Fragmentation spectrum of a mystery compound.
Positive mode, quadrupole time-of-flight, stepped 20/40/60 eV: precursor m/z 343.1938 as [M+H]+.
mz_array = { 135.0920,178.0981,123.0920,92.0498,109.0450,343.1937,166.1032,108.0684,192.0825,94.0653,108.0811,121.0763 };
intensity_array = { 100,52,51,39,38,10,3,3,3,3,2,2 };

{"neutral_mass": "342.1856", "precursor_ion": "C19H24FN4O+", "fragments": "178.0981 C9H12N3O+; 135.0920 C8H11N2+; 123.0920 C7H11N2+; 109.0450 C7H6F+; 92.0498 C6H6N+", "diagnostic_ions": "109.0450 = fluorobenzyl", "formula": "C19H23FN4O", "rdbe": "10", "groups": "aniline nitrogen, urea, benzene ring, pyridine, aryl fluoride", "smiles": "CN(C)c1ncccc1CNC(=O)N(Cc1ccccc1F)C1CC1"}
